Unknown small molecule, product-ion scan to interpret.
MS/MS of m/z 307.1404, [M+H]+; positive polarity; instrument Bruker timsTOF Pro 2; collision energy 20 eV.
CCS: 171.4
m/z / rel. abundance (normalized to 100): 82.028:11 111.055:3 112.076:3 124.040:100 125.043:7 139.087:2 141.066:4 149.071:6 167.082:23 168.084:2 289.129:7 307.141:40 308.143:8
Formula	C14H18N4O4
Smiles	Cc1noc(C)c1C(=O)NC1COCC1Oc1cnn(C)c1
